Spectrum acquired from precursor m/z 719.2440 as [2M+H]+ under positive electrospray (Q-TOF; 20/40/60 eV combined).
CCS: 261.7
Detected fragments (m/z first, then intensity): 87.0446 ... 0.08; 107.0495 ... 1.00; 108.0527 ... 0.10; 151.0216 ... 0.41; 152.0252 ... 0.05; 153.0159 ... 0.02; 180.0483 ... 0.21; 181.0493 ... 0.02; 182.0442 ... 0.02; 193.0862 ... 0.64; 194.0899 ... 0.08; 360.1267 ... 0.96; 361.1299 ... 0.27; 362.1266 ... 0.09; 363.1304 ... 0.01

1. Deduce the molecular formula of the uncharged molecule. C19H21NO4S
2. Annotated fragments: 360.1267 C19H22NO4S+; 193.0862 C11H13O3+; 180.0483 C9H10NOS+; 151.0216 C8H7OS+; 107.0495 C7H7O+
3. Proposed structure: O=C(O)CCCOc1ccc(CNC(=O)c2cc3c(s2)CCC3)cc1
4. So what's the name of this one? 4-{4-[({4H,5H,6H-cyclopenta[b]thiophen-2-yl}formamido)methyl]phenoxy}butanoic acid
